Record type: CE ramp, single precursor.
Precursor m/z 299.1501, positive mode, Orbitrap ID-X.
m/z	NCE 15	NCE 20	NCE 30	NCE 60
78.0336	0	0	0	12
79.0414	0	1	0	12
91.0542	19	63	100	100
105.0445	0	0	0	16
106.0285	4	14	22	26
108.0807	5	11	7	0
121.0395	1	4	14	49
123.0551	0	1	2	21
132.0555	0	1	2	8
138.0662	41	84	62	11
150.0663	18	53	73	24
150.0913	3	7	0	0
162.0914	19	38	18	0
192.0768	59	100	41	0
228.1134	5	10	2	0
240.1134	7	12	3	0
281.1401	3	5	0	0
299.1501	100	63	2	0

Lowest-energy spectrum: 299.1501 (C16H19N4O2+) on top. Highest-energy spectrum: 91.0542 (C7H7+) on top.
{"adduct": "[M+H]+", "fragments": "192.0768 C9H10N3O2+, 162.0914 C10H12NO+, 150.0663 C7H8N3O+, 138.0662 C6H8N3O+, 123.0551 C6H7N2O+, 121.0395 C6H5N2O+, 108.0807 C7H10N+, 106.0285 C6H4NO+", "formula": "C16H18N4O2", "smiles": "O=C(CCNNC(=O)c1ccncc1)NCc1ccccc1", "name": "Nialamide"}
